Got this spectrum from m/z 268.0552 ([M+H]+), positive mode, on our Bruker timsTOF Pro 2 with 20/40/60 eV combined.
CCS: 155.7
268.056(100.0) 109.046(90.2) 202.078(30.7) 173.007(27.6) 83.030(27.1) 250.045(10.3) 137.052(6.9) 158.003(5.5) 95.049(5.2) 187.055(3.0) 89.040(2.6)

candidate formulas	C11H10FN3O2S (+0.6 ppm), C6H13F3NO5P (-1.6 ppm), C8H12Cl2FN5 (+9.5 ppm); 33 CHNOPSFCl formulas within 10 ppm
formula	C11H10FN3O2S
fragments	250.045 C11H9FN3OS+, 173.007 C7H6FO2S+, 158.003 C4H4N3O2S+, 109.046 C7H6F+
groups	sulfonamide; benzene ring; pyrimidine; aryl fluoride
smiles	Cc1ccc(S(=O)(=O)Nc2ncccn2)cc1F
name	3-fluoro-4-methyl-N-(pyrimidin-2-yl)benzene-1-sulfonamide
